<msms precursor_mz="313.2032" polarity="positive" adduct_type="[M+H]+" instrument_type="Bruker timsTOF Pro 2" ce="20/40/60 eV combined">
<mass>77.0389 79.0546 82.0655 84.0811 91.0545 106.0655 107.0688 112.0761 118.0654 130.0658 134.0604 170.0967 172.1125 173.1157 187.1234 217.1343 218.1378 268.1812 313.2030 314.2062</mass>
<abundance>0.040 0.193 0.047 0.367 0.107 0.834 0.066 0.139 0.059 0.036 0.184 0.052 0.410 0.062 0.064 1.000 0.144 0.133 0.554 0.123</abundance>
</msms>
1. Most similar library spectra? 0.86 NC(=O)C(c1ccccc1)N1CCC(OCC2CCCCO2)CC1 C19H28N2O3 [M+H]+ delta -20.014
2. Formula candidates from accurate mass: C18H24N4O (+2.9 ppm), C18H32S2 (+4.4 ppm), C11H21FN10 (+7.9 ppm); 19 CHNOPSFCl formulas within 10 ppm
3. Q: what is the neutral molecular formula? C18H24N4O
4. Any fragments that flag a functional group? 91.0545 = benzyl/tropylium
5. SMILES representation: Cc1cc(C)n(CC2CCCN2C(C(N)=O)c2ccccc2)n1
